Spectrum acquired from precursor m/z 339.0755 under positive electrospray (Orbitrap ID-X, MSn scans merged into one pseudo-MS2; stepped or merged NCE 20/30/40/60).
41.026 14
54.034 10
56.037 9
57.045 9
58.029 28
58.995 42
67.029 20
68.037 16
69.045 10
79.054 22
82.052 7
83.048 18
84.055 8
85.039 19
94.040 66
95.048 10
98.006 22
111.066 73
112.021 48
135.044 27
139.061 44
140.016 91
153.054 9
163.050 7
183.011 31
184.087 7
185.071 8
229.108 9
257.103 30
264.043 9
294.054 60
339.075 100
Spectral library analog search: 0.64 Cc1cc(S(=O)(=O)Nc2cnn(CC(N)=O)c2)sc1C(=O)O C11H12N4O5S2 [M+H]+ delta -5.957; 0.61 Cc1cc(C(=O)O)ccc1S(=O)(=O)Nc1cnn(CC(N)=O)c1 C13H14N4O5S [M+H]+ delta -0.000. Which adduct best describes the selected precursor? [M+H]+. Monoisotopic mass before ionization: 338.0685. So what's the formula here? C13H14N4O5S. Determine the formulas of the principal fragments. 294.054 C12H12N3O4S+, 140.016 C6H6NOS+, 139.061 C5H7N4O+, 111.066 C4H7N4+, 94.040 C4H4N3+. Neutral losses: CH3NO (formamide (or NH3 + CO)) to 294.054. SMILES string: Cc1cc(S(=O)(=O)Nc2cnn(CC(N)=O)c2)ccc1C(=O)O.
